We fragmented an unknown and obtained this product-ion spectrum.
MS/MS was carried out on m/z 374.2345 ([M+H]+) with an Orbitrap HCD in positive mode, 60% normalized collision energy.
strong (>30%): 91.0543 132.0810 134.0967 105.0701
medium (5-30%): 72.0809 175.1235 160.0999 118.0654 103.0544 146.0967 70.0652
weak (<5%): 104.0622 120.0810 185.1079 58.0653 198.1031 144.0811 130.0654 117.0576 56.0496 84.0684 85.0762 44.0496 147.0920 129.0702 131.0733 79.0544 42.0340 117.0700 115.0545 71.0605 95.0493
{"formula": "C23H27N5", "smiles": "Cc1nn(-c2ccccc2)c(C)c1C=NN1CCN(Cc2ccccc2)CC1", "name": "SANT-1"}
